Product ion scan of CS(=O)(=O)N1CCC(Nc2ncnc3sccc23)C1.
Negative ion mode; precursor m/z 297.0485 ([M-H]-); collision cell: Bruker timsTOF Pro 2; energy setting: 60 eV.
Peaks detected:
[78.9733,14]; [78.9859,14]; [89.0147,25]; [107.9915,12]; [121.9945,29]
[135.0023,19]; [147.9976,26]; [149.0186,64]; [150.0133,100]; [163.0338,17]
[176.0294,26]; [217.0554,10]
CCS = 162.4
